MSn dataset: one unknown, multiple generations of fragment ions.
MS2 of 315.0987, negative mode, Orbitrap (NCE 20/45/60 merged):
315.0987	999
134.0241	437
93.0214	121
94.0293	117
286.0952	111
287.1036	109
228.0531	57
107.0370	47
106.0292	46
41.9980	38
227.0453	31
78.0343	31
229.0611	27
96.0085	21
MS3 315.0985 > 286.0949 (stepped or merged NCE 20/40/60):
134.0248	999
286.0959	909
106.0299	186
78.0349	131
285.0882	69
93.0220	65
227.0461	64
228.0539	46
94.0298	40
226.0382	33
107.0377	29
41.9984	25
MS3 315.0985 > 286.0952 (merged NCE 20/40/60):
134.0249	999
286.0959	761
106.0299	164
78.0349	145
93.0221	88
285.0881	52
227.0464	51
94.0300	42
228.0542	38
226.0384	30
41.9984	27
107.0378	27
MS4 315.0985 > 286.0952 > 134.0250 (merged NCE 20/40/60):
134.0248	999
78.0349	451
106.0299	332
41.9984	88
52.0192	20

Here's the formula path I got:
C16H15N2O5- -(CHO)-> C15H14N2O4- -(C8H10NO2)-> C7H4NO2-
What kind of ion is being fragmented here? [M-H]-
Proposed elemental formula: C16H16N2O5
Elucidated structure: O1COc2ccc(NC(=O)c3ccnc(OCCOC)c3)cc21
